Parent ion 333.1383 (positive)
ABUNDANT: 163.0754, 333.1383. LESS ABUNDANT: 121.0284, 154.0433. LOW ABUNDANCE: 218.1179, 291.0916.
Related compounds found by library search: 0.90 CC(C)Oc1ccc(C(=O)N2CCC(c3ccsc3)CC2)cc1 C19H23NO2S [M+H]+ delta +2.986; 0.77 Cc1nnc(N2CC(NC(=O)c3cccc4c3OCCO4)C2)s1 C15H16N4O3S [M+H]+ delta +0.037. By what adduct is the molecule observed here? [M+H]+. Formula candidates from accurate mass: C16H20N4O2S (+1.0 ppm), C10H26Cl2N6S (-2.0 ppm), C10H23Cl2FN6O (+4.8 ppm); 30 CHNOPSFCl formulas within 5 ppm. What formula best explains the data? C16H20N4O2S. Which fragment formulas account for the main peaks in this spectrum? 163.0754 C10H11O2+, 154.0433 C6H8N3S+, 121.0284 C7H5O2+. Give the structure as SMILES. Cc1nnc(N2CC(NC(=O)c3ccc(OC(C)C)cc3)C2)s1. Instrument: Orbitrap ID-X. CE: 20% (normalized).
